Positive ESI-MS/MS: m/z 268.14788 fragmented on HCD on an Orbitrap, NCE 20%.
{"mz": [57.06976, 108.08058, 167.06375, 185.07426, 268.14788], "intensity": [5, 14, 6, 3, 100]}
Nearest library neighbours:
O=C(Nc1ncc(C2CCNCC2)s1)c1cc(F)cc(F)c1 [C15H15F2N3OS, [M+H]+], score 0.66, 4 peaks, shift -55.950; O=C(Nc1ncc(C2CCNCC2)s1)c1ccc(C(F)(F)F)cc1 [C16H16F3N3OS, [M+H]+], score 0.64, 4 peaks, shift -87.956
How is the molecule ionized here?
[M+H]+
Chemical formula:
C13H21N3OS
Is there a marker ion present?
57.06976 = butyl cation
Propose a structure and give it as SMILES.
CC(C)(C)C(=O)Nc1ncc(C2CCNCC2)s1
